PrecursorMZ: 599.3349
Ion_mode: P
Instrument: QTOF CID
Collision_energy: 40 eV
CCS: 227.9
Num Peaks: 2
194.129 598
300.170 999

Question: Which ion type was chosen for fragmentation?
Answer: [2M+H]+
Question: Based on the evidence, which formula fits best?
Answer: C17H21N3O2
Question: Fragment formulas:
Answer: 300.170 C17H22N3O2+; 194.129 C10H16N3O+
Question: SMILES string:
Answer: CC1CN(C(=O)c2ccn(C(C)C)n2)Cc2ccccc2O1
